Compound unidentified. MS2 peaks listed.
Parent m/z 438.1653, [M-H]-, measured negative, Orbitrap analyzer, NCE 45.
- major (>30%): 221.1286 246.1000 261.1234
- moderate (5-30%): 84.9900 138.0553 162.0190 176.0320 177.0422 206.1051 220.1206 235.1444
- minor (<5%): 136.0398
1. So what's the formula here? C21H24F3N3O4
2. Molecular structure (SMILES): COc1cn(CC(=O)Nc2ccc(OC(F)(F)F)cc2)c(CN2CCCCC2)cc1=O
